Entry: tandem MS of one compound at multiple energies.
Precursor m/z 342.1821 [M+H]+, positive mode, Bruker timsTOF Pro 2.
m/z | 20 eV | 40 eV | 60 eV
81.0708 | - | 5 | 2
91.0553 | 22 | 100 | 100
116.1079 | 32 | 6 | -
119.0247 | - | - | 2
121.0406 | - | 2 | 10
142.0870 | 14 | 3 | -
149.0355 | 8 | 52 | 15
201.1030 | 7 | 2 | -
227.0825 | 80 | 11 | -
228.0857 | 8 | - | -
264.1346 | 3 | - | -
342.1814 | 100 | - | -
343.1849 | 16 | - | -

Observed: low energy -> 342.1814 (C19H24N3O3+) base peak; high energy -> 91.0553 (C7H7+) base peak.
Formula: C19H23N3O3
Smiles: CC1CN(C(=O)Nc2ccnc(OCc3ccccc3)c2)CC1CO
